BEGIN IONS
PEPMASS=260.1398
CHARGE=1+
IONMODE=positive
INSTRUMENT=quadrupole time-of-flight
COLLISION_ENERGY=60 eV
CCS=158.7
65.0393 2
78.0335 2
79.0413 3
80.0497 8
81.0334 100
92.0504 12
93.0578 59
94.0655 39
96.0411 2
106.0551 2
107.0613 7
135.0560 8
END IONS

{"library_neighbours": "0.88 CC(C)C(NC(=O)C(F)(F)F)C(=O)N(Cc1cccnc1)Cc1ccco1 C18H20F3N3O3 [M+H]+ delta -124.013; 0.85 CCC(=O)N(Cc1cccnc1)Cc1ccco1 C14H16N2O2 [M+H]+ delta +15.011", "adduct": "[M+H]+", "formula": "C14H17N3O2", "precursor_ion": "C14H18N3O2+", "fragments": "135.0560 C7H7N2O+, 107.0613 C6H7N2+, 94.0655 C6H8N+, 93.0578 C6H7N+, 92.0504 C6H6N+, 81.0334 C5H5O+, 80.0497 C5H6N+", "rdbe": "8", "smiles": "CC(N)C(=O)N(Cc1cccnc1)Cc1ccco1", "name": "2-amino-N-[(furan-2-yl)methyl]-N-[(pyridin-3-yl)methyl]propanamide"}
